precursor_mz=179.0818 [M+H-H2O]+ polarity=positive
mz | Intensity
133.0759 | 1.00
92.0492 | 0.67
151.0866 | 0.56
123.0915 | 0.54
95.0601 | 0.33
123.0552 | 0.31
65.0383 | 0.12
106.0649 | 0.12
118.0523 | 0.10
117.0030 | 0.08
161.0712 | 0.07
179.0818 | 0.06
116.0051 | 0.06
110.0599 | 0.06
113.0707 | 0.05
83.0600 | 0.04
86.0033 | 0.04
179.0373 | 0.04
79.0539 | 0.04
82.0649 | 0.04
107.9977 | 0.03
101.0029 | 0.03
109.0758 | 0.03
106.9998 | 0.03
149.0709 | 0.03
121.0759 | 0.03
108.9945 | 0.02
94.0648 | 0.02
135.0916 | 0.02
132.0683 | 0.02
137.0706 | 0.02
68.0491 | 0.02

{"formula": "C9H12N2O3", "neutral_losses": "CO (carbon monoxide) to 151.0866, CH2O2 (formic acid (or H2O + CO)) to 133.0759", "name": "1-methyl-3-(oxolan-3-yl)-1H-pyrazole-4-carboxylic acid", "smiles": "Cn1cc(C(=O)O)c(C2CCOC2)n1", "instrument": "Orbitrap ID-X", "collision_energy": "NCE 30%"}
